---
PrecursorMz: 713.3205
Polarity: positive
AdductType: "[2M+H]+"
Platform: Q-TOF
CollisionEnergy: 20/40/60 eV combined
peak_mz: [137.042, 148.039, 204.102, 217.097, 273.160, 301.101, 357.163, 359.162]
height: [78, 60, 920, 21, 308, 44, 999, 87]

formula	C20H24N2O2S
smiles	CC(C)(C)NC(=O)c1ccc(C(=O)N2CCCC2c2cccs2)cc1
